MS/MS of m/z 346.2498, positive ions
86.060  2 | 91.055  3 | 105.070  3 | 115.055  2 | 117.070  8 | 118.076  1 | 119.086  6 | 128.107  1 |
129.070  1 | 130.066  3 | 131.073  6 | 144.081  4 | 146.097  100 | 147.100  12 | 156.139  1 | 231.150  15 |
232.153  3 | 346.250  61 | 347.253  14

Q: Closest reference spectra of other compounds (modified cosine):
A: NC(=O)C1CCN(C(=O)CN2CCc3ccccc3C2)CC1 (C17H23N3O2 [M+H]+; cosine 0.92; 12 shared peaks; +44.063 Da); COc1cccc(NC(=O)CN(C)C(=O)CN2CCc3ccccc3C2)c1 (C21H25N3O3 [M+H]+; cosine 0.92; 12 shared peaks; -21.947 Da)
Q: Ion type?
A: [M+H]+
Q: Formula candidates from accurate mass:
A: C20H31N3O2 (+2.6 ppm), C19H36ClNO2 (-2.7 ppm), C15H32ClN7 (+5.1 ppm), C18H30F3N3 (+9.7 ppm); 14 CHNOPSFCl formulas within 10 ppm
Q: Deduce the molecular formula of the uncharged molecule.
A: C20H31N3O2
Q: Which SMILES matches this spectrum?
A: CC1CN(CCCNC(=O)CN2CCc3ccccc3C2)CC(C)O1
Q: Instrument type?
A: Bruker timsTOF Pro 2
Q: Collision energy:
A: 20/40/60 eV combined
Q: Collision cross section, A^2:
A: 193.1
